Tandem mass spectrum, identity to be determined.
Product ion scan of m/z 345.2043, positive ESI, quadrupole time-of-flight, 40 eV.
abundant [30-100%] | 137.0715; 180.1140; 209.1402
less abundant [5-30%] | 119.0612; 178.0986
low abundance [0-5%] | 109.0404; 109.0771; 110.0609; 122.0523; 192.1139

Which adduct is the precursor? [M+H]+. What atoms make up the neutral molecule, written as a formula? C17H24N6O2. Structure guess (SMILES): CC(C)c1[nH]ncc1C(=O)N1CCC(c2cc(O)nc(N(C)C)n2)C1.
